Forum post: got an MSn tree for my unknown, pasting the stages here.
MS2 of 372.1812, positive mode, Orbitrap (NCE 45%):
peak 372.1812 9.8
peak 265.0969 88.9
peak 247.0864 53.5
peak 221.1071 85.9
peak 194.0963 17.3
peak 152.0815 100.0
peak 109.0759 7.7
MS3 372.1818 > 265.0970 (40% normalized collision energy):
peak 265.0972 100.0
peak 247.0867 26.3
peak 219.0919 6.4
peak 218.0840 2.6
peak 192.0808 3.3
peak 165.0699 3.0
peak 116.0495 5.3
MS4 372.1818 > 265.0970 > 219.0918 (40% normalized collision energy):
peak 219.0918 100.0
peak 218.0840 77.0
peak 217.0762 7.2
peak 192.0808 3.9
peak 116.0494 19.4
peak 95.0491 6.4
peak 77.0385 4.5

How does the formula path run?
C22H22N5O+ -(C8H11)-> C14H11N5O+
Adduct: [M+H]+
Formula: C22H21N5O
Smiles: c1cccc(-c2cc(C(=O)Nc3c(CC)ncn3C)nn2-c2ccccc2)c1
